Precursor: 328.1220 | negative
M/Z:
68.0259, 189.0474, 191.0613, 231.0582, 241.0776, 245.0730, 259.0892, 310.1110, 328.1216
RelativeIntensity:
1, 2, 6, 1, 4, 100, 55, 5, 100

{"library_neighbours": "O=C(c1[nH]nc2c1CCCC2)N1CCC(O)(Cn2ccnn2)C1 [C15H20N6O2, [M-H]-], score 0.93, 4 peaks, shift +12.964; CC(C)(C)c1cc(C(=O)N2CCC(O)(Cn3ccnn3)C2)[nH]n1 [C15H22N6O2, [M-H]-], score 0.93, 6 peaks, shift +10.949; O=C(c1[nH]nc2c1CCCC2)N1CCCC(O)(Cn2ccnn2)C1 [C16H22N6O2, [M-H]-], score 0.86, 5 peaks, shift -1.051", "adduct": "[M-H]-", "neutral_mass": "329.1288", "formula": "C16H16FN5O2", "precursor_ion": "C16H15FN5O2-", "neutral_losses": "H2O (water) to 310.1110", "groups": "amide, alcohol, benzene ring, indole, pyrrolidine, aryl fluoride", "smiles": "O=C(c1cc2c(F)cccc2[nH]1)N1CCC(O)(Cn2ccnn2)C1", "instrument": "Bruker timsTOF Pro 2", "collision_energy": "20 eV", "ccs": "172.4"}
